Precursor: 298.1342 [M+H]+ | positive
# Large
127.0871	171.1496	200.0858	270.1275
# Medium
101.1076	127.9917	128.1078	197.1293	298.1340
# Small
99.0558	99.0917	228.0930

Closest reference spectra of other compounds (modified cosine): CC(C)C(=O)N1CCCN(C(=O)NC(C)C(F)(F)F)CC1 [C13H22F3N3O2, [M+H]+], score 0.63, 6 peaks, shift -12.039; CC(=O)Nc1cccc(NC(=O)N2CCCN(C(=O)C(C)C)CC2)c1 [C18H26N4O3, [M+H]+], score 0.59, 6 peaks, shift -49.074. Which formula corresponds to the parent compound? C12H19N5O2S. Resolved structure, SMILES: CC(C)C(=O)N1CCCN(C(=O)Nc2cnns2)CC1. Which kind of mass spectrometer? Bruker timsTOF Pro 2. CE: 20 eV.
